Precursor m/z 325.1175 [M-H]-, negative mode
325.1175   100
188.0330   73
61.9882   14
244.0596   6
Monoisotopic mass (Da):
326.1242
Possible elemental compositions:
C9H17F3N8S (-0.4 ppm), C8H20Cl2N10 (-0.5 ppm), C16H17F3N2O2 (+1.7 ppm), C15H22ClF3O2 (-3.9 ppm); 29 CHNOPSFCl formulas within 5 ppm
Formula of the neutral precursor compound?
C16H17F3N2O2
List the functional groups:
amide, alcohol, benzene ring, trifluoromethyl
Predicted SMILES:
Cn1cccc1C(O)CCNC(=O)c1cccc(C(F)(F)F)c1
MS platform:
Orbitrap ID-X
Collision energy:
20% (normalized)
